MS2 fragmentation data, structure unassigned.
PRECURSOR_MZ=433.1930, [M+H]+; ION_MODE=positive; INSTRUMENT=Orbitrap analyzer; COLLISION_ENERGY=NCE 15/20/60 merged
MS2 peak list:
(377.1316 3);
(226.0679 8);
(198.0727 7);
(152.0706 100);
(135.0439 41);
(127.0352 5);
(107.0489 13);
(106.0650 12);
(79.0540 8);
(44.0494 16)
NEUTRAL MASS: 432.1861
PRECURSOR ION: C23H27F2N2O4+
FRAGMENTS: 152.0706 C8H10NO2+; 135.0439 C8H7O2+; 44.0494 C2H6N+
FORMULA: C23H26F2N2O4
RDBE: 11
CLASS: Organic acids and derivatives > Carboxylic acids and derivatives > Amino acids, peptides, and analogues
GROUPS: ester, amide, benzene ring, aryl fluoride
SMILES: c1c(F)cc(F)cc1CC(=O)NC(C)C(=O)NC(C(=O)OC(C)(C)C)c1ccccc1
NAME: dapt
